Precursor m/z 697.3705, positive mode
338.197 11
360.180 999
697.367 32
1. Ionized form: [2M+Na]+
2. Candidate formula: C19H23N5O
3. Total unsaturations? 11
4. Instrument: Bruker timsTOF Pro 2
5. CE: 20/40/60 eV combined
6. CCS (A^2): 280.4
